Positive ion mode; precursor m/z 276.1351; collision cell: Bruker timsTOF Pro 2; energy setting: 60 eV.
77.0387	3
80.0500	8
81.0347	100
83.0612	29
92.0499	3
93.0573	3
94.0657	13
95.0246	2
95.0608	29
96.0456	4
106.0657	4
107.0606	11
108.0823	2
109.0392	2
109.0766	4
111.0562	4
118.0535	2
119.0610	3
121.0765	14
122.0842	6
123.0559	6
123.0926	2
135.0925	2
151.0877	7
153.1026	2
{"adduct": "[M+H]+", "formula": "C14H17N3O3", "smiles": "Cn1nccc1C1OCCC1C(=O)NCc1ccco1"}
